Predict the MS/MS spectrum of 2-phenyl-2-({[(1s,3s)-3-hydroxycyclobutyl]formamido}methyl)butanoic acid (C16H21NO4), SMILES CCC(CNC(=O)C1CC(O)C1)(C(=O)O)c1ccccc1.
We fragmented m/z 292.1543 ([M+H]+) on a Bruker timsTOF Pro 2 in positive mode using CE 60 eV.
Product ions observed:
MZ Height ion
77.0393 0.04 C6H5+
91.0552 1.00 C7H7+
103.0547 0.04 C8H7+
104.0507 0.04
105.0706 0.04 C8H9+
115.0555 0.09 C9H7+
116.0632 0.15 C9H8+
118.0661 0.07 C8H8N+
119.0743 0.10 C8H9N+
127.0548 0.03 C10H7+
128.0501 0.03 C9H6N+
128.0632 0.12 C10H8+
129.0710 0.13 C10H9+
130.0647 0.04 C9H8N+
131.0860 0.11 C10H11+
148.1124 0.07 C10H14N+
Collision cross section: 165.4
